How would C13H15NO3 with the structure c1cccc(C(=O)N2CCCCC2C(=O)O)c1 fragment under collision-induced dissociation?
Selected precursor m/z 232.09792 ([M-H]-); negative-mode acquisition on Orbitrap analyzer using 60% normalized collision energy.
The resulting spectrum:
Large [>30%]: 44.99773, 110.06054, 184.07594. Medium [5-30%]: 108.04534, 111.02453.
